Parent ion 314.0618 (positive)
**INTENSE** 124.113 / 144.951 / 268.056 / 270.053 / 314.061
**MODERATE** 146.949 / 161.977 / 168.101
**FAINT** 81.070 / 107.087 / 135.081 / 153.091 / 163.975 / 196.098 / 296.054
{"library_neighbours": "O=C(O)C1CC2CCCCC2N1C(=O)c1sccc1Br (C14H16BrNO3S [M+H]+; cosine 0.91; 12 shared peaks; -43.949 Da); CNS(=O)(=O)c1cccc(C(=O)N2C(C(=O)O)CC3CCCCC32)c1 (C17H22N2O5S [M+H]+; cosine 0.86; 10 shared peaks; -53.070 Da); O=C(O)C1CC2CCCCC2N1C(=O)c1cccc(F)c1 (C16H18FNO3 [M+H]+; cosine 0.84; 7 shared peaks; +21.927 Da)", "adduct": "[M+H]+", "formula": "C14H16ClNO3S", "groups": "carboxylic acid; amide; pyrrolidine; thiophene; aryl chloride", "name": "1-(5-chlorothiophene-2-carbonyl)-octahydro-1H-indole-2-carboxylic acid", "smiles": "O=C(O)C1CC2CCCCC2N1C(=O)c1ccc(Cl)s1", "instrument": "Bruker timsTOF Pro 2", "collision_energy": "20 eV", "ccs": "166.5"}
